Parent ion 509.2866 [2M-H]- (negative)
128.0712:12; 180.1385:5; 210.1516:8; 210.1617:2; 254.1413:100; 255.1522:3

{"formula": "C13H21NO4", "precursor_ion": "C26H41N2O8-", "fragments": "254.1413 C13H20NO4-, 180.1385 C11H18NO-, 128.0712 C6H10NO2-", "smiles": "CC1(C(=O)O)CCN(C(=O)CC2CCOCC2)C1", "instrument": "Bruker timsTOF Pro 2", "collision_energy": "stepped 20/40/60 eV", "ccs": "226.1"}
